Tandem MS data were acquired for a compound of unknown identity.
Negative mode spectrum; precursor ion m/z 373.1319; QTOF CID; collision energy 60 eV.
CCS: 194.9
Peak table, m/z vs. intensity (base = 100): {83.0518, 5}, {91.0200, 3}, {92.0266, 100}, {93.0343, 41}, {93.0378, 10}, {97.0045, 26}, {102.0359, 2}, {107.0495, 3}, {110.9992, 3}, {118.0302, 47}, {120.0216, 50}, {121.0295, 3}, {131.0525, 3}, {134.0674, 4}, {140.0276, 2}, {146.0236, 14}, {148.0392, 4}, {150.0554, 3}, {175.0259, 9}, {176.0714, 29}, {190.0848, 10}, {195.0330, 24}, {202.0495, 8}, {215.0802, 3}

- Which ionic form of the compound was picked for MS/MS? [M-H]-
- What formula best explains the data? C20H23ClN2O3
- Give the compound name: (2S)-N-[(3-chlorophenyl)methyl]-2-[(4-methoxyphenyl)formamido]-3-methylbutanamide
- Predicted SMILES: O(C)c1ccc(C(=O)NC(C(=O)NCc2cccc(Cl)c2)C(C)C)cc1
